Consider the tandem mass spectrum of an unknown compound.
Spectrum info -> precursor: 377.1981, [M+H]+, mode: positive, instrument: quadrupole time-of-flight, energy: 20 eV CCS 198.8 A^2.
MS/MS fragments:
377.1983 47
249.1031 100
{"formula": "C22H24N4O2", "smiles": "Cc1ccc(C)c(-n2cnc3cc(C(=O)N4CCNC(=O)CC4C)ccc32)c1"}
